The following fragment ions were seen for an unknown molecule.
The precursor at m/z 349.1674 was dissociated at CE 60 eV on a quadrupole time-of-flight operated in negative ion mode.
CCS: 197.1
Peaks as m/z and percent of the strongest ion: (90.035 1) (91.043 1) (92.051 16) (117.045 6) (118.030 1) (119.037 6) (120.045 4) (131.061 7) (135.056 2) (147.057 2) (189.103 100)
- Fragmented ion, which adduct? [M-H]-
- Give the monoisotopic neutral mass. 350.1743
- Precursor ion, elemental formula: C20H21N4O2-
- For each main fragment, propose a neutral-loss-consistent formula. 189.103 C11H13N2O-; 131.061 C8H7N2-; 92.051 C6H6N-
- m/z 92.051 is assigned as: C6H6N-
- Neutral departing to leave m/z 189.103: C9H8N2O
- Deduce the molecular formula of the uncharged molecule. C20H22N4O2
- Unsaturation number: 12
- Detected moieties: amide; benzene ring; pyrrolidine; pyrimidine
- Top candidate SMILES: O=C(Nc1ccc(C(=O)N2CCCC2)cc1)C1CCc2ncncc2C1
- Which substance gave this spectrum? N-[4-(pyrrolidine-1-carbonyl)phenyl]-5,6,7,8-tetrahydroquinazoline-6-carboxamide
